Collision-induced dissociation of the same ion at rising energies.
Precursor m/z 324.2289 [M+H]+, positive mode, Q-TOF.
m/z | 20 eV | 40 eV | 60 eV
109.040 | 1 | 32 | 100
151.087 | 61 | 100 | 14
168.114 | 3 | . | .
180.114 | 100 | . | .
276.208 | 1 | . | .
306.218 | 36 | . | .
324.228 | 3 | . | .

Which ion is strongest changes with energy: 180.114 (C9H14N3O+) at the low end, 109.040 (C5H5N2O+) at the high end.
Q: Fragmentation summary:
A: 306.218 C17H28N3O2+; 180.114 C9H14N3O+; 151.087 C8H11N2O+; 109.040 C5H5N2O+
Q: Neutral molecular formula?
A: C17H29N3O3
Q: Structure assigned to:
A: N-[2-(4-hydroxyoxan-4-yl)-2-methylpropyl]-5-methyl-1-(propan-2-yl)-1H-pyrazole-3-carboxamide
Q: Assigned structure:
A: Cc1cc(C(=O)NCC(C)(C)C2(O)CCOCC2)nn1C(C)C
